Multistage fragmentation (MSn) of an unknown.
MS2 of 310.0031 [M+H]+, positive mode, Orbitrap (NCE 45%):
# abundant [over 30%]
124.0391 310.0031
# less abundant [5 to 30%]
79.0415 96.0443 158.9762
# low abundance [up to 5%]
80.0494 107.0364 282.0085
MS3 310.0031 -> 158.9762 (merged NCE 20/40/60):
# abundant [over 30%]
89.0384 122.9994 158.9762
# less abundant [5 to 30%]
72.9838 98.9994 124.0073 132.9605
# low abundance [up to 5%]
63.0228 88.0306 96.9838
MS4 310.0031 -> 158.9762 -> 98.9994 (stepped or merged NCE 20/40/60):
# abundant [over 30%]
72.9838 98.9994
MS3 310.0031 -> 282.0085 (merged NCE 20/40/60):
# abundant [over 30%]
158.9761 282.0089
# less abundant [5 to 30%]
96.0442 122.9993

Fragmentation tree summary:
C14H10Cl2NO3+ -(C7H5NO3)-> C7H5Cl2+ -(C2HCl)-> C5H4Cl+
C14H10Cl2NO3+ -(CO)-> C13H10Cl2NO2+
{"formula": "C14H9Cl2NO3", "smiles": "O=C(COC(=O)c1ccncc1)c1ccc(Cl)c(Cl)c1"}
